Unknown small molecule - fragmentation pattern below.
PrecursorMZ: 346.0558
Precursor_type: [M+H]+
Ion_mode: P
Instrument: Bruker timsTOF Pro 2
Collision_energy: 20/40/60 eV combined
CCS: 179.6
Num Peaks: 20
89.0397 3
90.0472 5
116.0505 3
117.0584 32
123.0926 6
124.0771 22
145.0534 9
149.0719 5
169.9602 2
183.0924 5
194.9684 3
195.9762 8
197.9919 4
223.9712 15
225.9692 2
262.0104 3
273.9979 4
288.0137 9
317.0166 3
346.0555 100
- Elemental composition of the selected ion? C16H17BrN3O+
- What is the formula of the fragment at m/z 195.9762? C8H7BrN+
- Identify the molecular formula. C16H16BrN3O
- Propose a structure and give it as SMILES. Cc1cc(NC(=O)c2cc(Br)cnc2C2CC2)cc(C)n1
